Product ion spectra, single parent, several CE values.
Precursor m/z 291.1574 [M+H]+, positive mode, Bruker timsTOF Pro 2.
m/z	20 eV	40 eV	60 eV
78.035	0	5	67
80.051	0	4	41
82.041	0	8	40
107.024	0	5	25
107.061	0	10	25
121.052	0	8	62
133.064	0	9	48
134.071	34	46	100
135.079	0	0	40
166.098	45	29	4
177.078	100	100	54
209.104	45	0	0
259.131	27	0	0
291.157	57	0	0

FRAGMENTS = 259.131 C12H15N6O+, 166.098 C8H12N3O+, 134.071 C7H8N3+, 121.052 C5H5N4+, 107.061 C6H7N2+, 107.024 C5H3N2O+, 82.041 C3H4N3+
FORMULA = C13H18N6O2
SMILES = COCc1nc2n(n1)CCCC2Nc1nc(C2CC2)no1
